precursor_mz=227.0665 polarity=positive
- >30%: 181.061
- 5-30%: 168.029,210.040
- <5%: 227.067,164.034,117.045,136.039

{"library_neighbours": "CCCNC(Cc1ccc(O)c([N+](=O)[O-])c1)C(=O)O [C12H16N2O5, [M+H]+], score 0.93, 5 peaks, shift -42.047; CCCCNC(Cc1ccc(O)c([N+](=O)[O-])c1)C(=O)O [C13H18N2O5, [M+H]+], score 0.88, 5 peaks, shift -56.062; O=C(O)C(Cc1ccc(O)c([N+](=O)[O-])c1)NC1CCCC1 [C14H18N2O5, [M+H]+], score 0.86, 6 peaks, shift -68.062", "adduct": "[M+H]+", "formula": "C9H10N2O5", "class": "Organic acids and derivatives > Carboxylic acids and derivatives > Amino acids, peptides, and analogues", "groups": "carboxylic acid, phenol, primary amine, nitro, benzene ring", "smiles": "NC(Cc1ccc(O)c([N+](=O)[O-])c1)C(=O)O", "name": "3-Nitro-L-tyrosine", "instrument": "Orbitrap ID-X", "collision_energy": "20% (normalized)"}
